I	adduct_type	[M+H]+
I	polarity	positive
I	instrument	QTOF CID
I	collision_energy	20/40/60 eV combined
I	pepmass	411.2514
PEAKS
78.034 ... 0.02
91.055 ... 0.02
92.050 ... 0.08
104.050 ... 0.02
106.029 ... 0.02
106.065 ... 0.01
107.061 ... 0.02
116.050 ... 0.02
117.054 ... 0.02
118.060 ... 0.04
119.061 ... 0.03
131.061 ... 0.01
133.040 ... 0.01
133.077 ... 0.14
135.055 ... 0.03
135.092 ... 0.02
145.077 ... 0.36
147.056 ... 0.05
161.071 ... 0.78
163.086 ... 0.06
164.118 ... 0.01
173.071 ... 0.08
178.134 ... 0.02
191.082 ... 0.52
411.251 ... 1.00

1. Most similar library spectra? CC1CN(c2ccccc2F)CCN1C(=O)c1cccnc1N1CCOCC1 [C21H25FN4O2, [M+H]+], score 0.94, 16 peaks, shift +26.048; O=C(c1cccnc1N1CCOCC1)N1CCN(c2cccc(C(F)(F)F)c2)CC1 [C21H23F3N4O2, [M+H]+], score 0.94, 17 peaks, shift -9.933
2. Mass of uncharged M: 410.2430
3. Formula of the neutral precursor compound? C22H30N6O2
4. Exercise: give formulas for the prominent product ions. 191.082 C10H11N2O2+; 173.071 C10H9N2O+; 163.086 C9H11N2O+; 161.071 C9H9N2O+; 147.056 C8H7N2O+; 145.077 C9H9N2+; 133.077 C8H9N2+; 119.061 C7H7N2+
5. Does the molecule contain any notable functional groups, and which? amide, pyridine, piperazine, morpholine, pyrimidine
6. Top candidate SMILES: Cc1cc(N2CCN(C(=O)c3cccnc3N3CCOCC3)CC2)nc(C(C)C)n1
